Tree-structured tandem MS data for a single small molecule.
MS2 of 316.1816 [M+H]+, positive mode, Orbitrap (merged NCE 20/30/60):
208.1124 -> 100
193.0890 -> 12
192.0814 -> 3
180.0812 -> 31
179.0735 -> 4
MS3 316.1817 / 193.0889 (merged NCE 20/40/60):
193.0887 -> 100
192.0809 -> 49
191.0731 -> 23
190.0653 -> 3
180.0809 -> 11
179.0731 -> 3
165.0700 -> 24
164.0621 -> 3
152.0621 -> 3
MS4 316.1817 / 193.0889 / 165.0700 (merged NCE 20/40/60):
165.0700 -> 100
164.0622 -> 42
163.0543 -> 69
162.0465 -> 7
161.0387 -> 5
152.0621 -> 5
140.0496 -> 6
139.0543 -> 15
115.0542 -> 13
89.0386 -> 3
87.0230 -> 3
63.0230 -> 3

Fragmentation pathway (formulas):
C21H22N3+, minus C7H11N2 gives C14H11N+, minus CH2N gives C13H9+
- Anyone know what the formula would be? C21H21N3
- How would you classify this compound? Carbazoles
- Identity: cmp-5
- 2D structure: CCn1c2ccccc2c2cc(CNCc3ccccn3)ccc21
